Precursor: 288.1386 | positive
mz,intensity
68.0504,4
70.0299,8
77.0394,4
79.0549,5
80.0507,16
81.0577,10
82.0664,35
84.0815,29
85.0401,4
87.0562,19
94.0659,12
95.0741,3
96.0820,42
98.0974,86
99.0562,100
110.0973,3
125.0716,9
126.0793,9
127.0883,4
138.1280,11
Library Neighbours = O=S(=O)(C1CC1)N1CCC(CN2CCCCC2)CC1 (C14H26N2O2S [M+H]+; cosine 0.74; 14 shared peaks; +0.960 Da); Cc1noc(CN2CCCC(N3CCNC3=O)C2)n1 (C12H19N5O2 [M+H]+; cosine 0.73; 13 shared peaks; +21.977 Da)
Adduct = [M+H]+
Neutral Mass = 287.1304
Formula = C12H21N3O3S
Precursor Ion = C12H22N3O3S+
Diagnostic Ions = 84.0815 = tetrahydropyridinium (piperidine type)
Smiles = O=C1NCCN1CC1CCN(S(=O)(=O)C2CC2)CC1
Instrument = Bruker timsTOF Pro 2
Collision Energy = 60 eV
Ccs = 159.2
